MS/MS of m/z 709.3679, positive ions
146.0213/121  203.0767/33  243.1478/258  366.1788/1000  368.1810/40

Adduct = [2M+Na]+
Formula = C19H25N3O3
Groups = amide; methoxy; tertiary amine; benzene ring; piperazine
Smiles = COc1cccc(C(C)N2CCN(C(=O)Cc3cc(C)on3)CC2)c1
Instrument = Bruker timsTOF Pro 2
Collision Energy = 60 eV
Ccs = 272.1
